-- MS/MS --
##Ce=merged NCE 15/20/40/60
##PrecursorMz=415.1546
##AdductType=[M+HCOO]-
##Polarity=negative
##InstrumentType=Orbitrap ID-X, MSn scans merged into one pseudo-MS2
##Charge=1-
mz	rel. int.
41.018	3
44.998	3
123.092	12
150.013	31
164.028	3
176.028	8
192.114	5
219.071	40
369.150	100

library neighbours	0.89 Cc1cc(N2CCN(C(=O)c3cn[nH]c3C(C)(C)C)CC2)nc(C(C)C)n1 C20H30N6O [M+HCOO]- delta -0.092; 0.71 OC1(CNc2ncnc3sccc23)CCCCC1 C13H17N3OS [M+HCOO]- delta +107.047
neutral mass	370.1576
formula	C18H22N6OS
precursor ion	C19H23N6O3S-
rdbe	11
smiles	CC(C)(C)c1[nH]ncc1C(=O)N1CCN(c2ncnc3sccc23)CC1
